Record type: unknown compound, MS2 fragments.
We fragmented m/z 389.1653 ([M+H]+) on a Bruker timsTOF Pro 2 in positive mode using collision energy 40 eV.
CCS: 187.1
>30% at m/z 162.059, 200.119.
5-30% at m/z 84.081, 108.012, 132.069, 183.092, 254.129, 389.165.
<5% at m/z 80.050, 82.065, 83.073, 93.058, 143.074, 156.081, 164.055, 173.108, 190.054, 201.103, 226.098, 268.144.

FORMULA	C19H24N4O3S
GROUPS	amide; sulfonamide; benzene ring; piperidine; pyrazole
NAME	1-methanesulfonyl-N-{2-phenyl-2H,4H,5H,6H-cyclopenta[c]pyrazol-3-yl}piperidine-4-carboxamide
SMILES	CS(=O)(=O)N1CCC(C(=O)Nc2c3c(nn2-c2ccccc2)CCC3)CC1
